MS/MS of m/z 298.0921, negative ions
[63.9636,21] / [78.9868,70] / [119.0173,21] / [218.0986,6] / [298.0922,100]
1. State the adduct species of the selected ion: [M-H]-
2. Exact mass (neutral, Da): 299.0991
3. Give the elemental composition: C14H18FNO3S
4. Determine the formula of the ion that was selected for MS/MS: C14H17FNO3S-
5. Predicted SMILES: Cc1cc(C(=O)NCC2(S(C)(=O)=O)CC2)cc(C)c1F
6. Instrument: Bruker timsTOF Pro 2
7. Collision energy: 20/40/60 eV combined
8. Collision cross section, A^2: 171.8
